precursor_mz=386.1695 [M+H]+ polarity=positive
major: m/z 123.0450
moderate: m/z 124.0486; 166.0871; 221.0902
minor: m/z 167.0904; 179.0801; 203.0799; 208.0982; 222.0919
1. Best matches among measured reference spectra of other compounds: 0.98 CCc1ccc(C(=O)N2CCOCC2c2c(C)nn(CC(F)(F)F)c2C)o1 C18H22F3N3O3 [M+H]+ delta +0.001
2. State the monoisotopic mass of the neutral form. 385.1613
3. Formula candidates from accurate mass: C18H22F3N3O3 (+2.3 ppm), C15H27Cl2F2N5 (+2.8 ppm), C22H25FNO2P (+4.0 ppm), C13H25F2N5O4S (+7.0 ppm), C14H18F3N9O (+9.3 ppm); 87 CHNOPSFCl formulas within 10 ppm
4. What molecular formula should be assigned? C18H22F3N3O3
5. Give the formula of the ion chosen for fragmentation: C18H23F3N3O3+
6. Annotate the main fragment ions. 221.0902 C9H12F3N2O+
7. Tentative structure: Cc1cc(C)c(C(=O)N2CCOCC2c2c(C)nn(CC(F)(F)F)c2C)o1
8. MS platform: Bruker timsTOF Pro 2
9. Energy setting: 40 eV
10. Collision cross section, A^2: 187.9
